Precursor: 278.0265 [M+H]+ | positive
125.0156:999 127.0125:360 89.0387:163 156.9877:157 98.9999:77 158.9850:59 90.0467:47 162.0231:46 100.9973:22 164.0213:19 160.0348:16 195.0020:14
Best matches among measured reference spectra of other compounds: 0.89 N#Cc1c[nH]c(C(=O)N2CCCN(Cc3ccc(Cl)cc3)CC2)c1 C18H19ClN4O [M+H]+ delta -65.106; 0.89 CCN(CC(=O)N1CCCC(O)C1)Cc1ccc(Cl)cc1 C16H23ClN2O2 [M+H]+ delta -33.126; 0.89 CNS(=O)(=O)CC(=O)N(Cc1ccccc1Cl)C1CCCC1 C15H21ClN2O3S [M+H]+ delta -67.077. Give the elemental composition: C11H8ClN5S. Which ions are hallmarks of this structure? 125.0156 = chlorobenzyl. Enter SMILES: Clc1ccc(CSc2ccc3nnnn3n2)cc1. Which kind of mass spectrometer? Bruker timsTOF Pro 2. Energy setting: 20/40/60 eV combined. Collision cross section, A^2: 165.3.
